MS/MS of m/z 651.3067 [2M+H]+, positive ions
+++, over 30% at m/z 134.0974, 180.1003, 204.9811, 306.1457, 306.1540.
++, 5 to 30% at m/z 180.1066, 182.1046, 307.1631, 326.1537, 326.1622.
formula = C17H21F2NO3
precursor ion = C34H43F4N2O6+
smiles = O=C(O)CN(CCc1ccccc1)C(=O)C1CCC(F)(F)CC1
instrument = Bruker timsTOF Pro 2
collision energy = 40 eV
ccs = 232.6
